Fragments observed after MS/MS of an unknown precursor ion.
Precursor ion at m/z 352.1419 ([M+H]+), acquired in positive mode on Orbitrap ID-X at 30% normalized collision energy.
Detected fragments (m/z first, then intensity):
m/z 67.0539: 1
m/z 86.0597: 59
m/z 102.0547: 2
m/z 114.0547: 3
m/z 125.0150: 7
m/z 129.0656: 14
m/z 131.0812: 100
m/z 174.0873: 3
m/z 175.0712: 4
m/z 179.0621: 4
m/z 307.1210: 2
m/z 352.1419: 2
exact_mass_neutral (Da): 351.1350. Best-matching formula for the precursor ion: C17H23ClN3O3+. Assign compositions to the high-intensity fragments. 131.0812 C5H11N2O2+; 129.0656 C5H9N2O2+; 86.0597 C4H8NO+. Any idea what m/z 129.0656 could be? C5H9N2O2+. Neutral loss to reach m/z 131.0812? C12H12ClNO. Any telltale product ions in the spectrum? 125.0150 = chlorobenzyl. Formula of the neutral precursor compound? C17H22ClN3O3. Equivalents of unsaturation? 8. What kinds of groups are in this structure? amide, urea, benzene ring, morpholine, aryl chloride. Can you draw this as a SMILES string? NC(=O)C1CN(C(=O)NCC2(c3ccc(Cl)cc3)CCC2)CCO1.
